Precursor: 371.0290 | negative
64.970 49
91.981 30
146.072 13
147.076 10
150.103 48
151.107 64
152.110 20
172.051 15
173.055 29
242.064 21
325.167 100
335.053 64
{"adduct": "[M+Cl]-", "candidate_formulas": "C14H18ClFO4S (-0.7 ppm), C10H9ClN10O2 (-0.7 ppm), C16H9FN6S (+0.8 ppm), C12H12ClF3N4O2 (-1.5 ppm), C15H16N2O3S2 (-1.9 ppm); 58 CHNOPSFCl formulas within 5 ppm", "formula": "C15H16N2O3S2", "fragments": "91.981 CH2NO2S-; 64.970 HO2S-", "smiles": "CNS(=O)(=O)c1csc(C(=O)N2CCc3cccc(C)c32)c1", "instrument": "Orbitrap ID-X, MSn scans merged into one pseudo-MS2", "collision_energy": "stepped or merged NCE 15/20/40/60"}
